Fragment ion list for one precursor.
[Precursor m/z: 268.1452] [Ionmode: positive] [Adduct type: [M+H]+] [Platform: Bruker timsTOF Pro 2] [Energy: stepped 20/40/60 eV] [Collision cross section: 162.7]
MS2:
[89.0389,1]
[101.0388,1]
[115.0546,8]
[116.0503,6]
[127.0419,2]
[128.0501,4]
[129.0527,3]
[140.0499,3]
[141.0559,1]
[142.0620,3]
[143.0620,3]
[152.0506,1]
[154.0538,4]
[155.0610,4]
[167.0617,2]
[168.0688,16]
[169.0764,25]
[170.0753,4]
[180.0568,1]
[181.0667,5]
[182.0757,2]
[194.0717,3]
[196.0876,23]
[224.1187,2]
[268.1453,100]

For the [M+H]+ case the neutral comes to 268.1452 - 1.0073 = 267.1379 Da.
Candidates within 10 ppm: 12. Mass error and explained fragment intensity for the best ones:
C13H18FN3O2 -1.4 ppm, 30%
C16H17N3O +2.9 ppm, 89%
C8H21N5O3S +5.3 ppm, 77%
C11H17F4N3 +7.7 ppm, 24%
C9H14FN9 +8.6 ppm, 85%
Best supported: C16H17N3O, mass error +2.9 ppm, RDBE 10.
Here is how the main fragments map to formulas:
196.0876 C12H10N3+, loss of C4H8O
194.0717 C12H8N3+, loss of C4H10O
169.0764 C11H9N2+, loss of C5H9NO
168.0688 C11H8N2+, loss of C5H10NO
155.0610 C10H7N2+, loss of C6H11NO
154.0538 C10H6N2+, loss of C6H12NO
128.0501 C9H6N+, loss of C7H12N2O
Parts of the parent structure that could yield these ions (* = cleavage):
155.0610 *c1c(C#N)cnc2ccccc12
154.0538 *c1c(C#N)cnc2ccccc12
128.0501 *c1cnc2ccccc2c1*
Pretty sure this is 4-(2,2-dimethylmorpholin-4-yl)quinoline-3-carbonitrile, C16H17N3O, SMILES CC1(C)CN(c2c(C#N)cnc3ccccc23)CCO1.
